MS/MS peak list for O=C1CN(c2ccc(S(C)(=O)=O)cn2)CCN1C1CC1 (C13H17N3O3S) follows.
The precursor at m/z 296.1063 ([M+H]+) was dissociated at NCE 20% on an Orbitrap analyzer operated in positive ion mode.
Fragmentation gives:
199.0538 [100] "C8H11N2O2S+", 268.1119 [74] "C12H18N3O2S+", 296.1070 [19] "C13H18N3O3S+", 84.0808 [9] "C5H10N+", 96.0808 [6] "C6H10N+", 225.0697 [4] "C10H13N2O2S+"
